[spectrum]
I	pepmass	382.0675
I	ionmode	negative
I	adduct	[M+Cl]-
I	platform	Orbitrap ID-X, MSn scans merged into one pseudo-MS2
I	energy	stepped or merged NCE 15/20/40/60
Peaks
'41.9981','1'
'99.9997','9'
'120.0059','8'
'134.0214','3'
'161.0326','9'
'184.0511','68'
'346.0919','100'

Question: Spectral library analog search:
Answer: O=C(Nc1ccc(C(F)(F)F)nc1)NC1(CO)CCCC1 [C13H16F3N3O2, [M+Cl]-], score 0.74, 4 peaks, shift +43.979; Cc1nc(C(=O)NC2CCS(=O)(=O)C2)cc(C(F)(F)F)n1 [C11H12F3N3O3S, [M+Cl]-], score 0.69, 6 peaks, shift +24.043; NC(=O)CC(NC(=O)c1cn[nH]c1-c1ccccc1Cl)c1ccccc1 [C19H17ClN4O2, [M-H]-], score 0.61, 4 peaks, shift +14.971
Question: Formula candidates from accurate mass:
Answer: C21H17NO2S (+0.3 ppm), C11H15F2N7O2S (+1.4 ppm), C12H17F4NO6 (-3.2 ppm), C16H12F3N5O (-3.7 ppm), C11H18N5O6P (-4.0 ppm); 44 CHNOPSFCl formulas within 5 ppm
Question: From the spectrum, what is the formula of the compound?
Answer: C16H12F3N5O
Question: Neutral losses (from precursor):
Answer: ClH (hydrogen chloride) to 346.0919
Question: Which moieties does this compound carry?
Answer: amide; benzene ring; pyrazole; pyrimidine; trifluoromethyl
Question: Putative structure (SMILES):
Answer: Cc1nc(C(=O)Nc2cccc(-c3ccn[nH]3)c2)cc(C(F)(F)F)n1
